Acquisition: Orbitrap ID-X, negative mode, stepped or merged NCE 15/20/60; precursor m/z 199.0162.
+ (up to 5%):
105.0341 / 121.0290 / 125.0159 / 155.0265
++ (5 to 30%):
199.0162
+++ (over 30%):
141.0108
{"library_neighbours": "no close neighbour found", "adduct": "[M-H]-", "candidate_formulas": "C7H5FN2O4 (+0.7 ppm), C7H11ClF2S (-1.6 ppm), C5H7F3N2OS (+1.8 ppm), C9H9ClO3 (-2.7 ppm); 6 CHNOPSFCl formulas within 5 ppm", "formula": "C9H9ClO3", "fragments": "141.0108 C7H6ClO-", "rdbe": "5", "class": "Benzenoids > Benzene and substituted derivatives > Phenoxyacetic acid derivatives", "groups": "carboxylic acid, benzene ring, aryl chloride", "smiles": "c1c(Cl)ccc(OCC(=O)O)c1C", "name": "MCPA"}
